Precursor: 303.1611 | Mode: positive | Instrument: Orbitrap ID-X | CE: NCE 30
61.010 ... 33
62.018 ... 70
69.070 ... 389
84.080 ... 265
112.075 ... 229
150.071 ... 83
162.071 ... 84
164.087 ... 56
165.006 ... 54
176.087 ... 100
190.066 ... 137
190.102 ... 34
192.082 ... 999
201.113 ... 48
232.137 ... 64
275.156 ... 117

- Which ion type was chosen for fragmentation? [M+H]+
- Candidate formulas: C16H27FS2 (0.0 ppm), C16H19FN4O (-1.5 ppm), C11H22N6O2S (+4.4 ppm), C15H26O4S (-4.5 ppm); 13 CHNOPSFCl formulas within 5 ppm
- Proposed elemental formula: C16H19FN4O
- Precursor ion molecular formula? C16H20FN4O+
- MS2 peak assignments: 201.113 C11H13N4+, 112.075 C6H10NO+, 84.080 C5H10N+, 69.070 C5H9+
- Any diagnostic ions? 84.080 = tetrahydropyridinium (piperidine type)
- Groups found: amide; benzene ring; piperidine; aryl fluoride
- What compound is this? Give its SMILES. Cc1c(F)cccc1-n1nnc(C(=O)N2CCCCC2)c1C
